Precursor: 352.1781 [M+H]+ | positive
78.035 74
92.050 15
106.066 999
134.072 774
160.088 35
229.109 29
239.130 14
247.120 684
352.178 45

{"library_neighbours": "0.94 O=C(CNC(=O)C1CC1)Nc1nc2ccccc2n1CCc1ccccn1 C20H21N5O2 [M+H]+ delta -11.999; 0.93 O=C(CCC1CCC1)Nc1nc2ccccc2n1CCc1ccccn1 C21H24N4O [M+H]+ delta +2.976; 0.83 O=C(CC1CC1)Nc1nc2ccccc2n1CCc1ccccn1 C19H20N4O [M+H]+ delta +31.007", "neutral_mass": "351.1695", "formula": "C19H21N5O2", "smiles": "CC(=O)NC(C)C(=O)Nc1nc2ccccc2n1CCc1ccccn1", "instrument": "Bruker timsTOF Pro 2", "collision_energy": "20/40/60 eV combined"}
